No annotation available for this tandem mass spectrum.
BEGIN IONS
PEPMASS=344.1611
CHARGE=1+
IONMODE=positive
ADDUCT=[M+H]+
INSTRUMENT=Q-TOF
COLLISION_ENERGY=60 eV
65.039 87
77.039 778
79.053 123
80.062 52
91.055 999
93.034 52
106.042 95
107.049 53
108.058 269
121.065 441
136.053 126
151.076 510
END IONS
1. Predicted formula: C18H21N3O4
2. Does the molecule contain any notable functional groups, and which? amide; methoxy; benzene ring; pyrimidine
3. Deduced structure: COc1cc(CN(C)C(=O)c2cc(=O)[nH]c(C3CC3)n2)cc(OC)c1
